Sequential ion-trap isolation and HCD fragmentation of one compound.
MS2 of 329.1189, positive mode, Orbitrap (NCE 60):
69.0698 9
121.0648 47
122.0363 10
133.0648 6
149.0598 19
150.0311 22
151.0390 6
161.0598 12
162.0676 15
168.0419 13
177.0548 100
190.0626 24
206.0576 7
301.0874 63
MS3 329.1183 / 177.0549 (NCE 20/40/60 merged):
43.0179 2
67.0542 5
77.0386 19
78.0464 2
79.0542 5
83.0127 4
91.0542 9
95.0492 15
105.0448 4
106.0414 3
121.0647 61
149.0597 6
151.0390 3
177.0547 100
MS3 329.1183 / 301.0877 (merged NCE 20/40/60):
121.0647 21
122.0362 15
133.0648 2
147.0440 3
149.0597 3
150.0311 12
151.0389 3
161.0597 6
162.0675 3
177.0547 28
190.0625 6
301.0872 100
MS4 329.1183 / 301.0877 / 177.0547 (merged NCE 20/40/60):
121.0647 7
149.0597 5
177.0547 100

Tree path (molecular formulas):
C19H18FO4+, minus C9H9FO gives C10H9O3+
C19H18FO4+, minus C2H4 gives C17H14FO4+, minus C7H5FO gives C10H9O3+
Q: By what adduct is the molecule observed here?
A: [M+H]+
Q: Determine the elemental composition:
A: C19H17FO4
Q: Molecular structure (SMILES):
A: CCOc1ccc2c(=O)c(Oc3ccc(F)cc3)c(C)oc2c1C
